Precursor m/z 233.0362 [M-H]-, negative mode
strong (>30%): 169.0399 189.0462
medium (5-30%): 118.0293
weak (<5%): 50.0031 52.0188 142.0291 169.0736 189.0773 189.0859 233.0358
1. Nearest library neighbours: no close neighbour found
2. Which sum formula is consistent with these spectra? C11H7FN2O3
3. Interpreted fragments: 189.0462 C10H6FN2O-; 169.0399 C10H5N2O-
4. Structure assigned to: 1-(2-FLUOROPHENYL)-6-OXO-1,6-DIHYDROPYRIDAZINE-3-CARBOXYLIC ACID
5. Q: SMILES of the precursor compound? O=C(O)c1ccc(=O)n(-c2ccccc2F)n1
6. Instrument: Orbitrap ID-X
7. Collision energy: 15% (normalized)
